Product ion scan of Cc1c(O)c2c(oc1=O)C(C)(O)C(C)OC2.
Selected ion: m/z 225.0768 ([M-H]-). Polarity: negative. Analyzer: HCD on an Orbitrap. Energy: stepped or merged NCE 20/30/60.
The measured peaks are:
big peaks (> 30 %) | 225.0760 [C11H13O5-] / 137.0605 [C8H9O2-]
mid-size peaks (5–30 %) | 181.0865 [C10H13O3-] / 119.0500 [C8H7O-] / 109.0656 [C7H9O-]
small peaks (≤ 5 %) | 41.0029 [C2HO-] / 55.0186 [C3H3O-] / 181.0502 [C9H9O4-] / 122.0371 [C7H6O2-] / 139.0398 [C7H7O3-] / 153.0555 [C8H9O3-] / 107.0499 [C7H7O-]
